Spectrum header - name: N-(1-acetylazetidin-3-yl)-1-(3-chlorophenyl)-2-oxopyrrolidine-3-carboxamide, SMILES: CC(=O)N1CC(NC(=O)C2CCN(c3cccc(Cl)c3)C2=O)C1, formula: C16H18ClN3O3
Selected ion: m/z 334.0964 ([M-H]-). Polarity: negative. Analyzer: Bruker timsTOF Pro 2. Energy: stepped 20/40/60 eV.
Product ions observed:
low abundance, up to 5%:
126.011 / 139.088 / 235.065 / 262.076 / 263.059
less abundant, 5 to 30%:
166.043 / 304.085
abundant, over 30%:
194.038 / 219.032 / 292.085 / 334.096
CCS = 186.3
